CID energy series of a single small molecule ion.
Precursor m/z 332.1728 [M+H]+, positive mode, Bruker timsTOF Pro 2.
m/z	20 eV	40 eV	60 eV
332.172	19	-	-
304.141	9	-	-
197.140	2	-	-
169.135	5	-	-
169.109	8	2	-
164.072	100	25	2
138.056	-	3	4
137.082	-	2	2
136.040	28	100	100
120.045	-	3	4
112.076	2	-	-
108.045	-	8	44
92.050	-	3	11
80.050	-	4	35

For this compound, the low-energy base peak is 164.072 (C9H10NO2+) and the high-energy base peak is 136.040 (C7H6NO2+).
Assign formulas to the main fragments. 164.072 C9H10NO2+, 136.040 C7H6NO2+, 108.045 C6H6NO+, 92.050 C6H6N+, 80.050 C5H6N+
Which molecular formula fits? C16H21N5O3
Deduced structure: CCOc1nc(C)ccc1C(=O)N1CC(OC)C(c2c[nH]nn2)C1
